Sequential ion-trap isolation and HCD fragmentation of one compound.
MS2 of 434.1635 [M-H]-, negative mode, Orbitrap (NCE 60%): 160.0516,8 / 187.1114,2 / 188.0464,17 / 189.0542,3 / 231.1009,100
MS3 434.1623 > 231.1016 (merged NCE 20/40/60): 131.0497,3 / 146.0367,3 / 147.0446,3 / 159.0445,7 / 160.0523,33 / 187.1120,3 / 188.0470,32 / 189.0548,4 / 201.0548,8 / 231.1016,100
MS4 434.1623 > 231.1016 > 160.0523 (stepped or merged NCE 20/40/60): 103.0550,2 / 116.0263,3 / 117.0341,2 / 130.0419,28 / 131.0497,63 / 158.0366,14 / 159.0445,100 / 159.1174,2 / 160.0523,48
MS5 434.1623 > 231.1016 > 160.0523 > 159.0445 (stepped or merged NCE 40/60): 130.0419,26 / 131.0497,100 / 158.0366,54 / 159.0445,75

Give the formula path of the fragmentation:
C22H28NO6S- -(C8H13NO3S)-> C14H15O3- -(C4H7O)-> C10H8O2- -(H)-> C10H7O2-
FORMULA	C22H29NO6S
SMILES	CCCCc1cc(=O)oc2c(C)c(OC(C)C(=O)NC(CCSC)C(=O)O)ccc12
NAME	EiM07-16990
